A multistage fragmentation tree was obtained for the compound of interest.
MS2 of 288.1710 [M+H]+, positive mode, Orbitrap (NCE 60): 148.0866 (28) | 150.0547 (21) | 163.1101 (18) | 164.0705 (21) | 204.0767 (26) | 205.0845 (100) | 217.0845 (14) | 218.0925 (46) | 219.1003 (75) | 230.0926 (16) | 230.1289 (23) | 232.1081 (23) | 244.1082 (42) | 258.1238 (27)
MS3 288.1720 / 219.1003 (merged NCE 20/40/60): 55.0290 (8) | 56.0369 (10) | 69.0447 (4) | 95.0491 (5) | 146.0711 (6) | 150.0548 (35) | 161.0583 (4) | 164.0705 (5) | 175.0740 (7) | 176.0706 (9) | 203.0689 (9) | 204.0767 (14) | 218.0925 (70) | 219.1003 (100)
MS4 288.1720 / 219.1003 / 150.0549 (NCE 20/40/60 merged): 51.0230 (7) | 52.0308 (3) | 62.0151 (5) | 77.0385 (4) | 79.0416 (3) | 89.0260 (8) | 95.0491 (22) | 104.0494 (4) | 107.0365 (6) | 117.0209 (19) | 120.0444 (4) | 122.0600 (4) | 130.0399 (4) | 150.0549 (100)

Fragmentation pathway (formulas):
C16H22N3O2+, minus C5H9 gives C11H13N3O2+
So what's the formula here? C16H21N3O2
Proposed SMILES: c12nnc(-c3ccc(OC)cc3OC)n1CCCCCC2
